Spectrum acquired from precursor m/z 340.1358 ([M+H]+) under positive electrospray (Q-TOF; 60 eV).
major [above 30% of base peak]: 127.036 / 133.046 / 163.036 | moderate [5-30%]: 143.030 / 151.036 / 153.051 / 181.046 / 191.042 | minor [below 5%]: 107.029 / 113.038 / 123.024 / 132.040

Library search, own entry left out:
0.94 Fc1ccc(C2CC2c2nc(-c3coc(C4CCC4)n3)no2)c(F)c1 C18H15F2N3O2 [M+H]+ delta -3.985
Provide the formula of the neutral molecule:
C17H19F2NO4
Fragment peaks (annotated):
163.036 C10H5F2+, 151.036 C9H5F2+, 127.036 C7H5F2+
Structure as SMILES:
O=C(O)CN(C(=O)C1CC1c1ccc(F)c(F)c1)C1CCOCC1
